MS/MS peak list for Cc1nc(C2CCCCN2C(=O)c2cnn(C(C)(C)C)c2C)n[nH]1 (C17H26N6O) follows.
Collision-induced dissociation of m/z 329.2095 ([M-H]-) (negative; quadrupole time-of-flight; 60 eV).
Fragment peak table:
**30-100%** 165.1142, 121.0652, 148.0879 [C8H10N3-], 81.0457 [C4H5N2-], 132.0562, 95.0470
**5-30%** 82.0396, 121.0618, 134.0707, 119.0483, 122.0740 [C6H8N3-], 92.0491, 138.1026, 108.0570 [C5H6N3-], 133.0766, 124.0536 [C5H6N3O-], 149.0961, 137.1101 [C8H13N2-], 91.0286
CCS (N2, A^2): 193.7
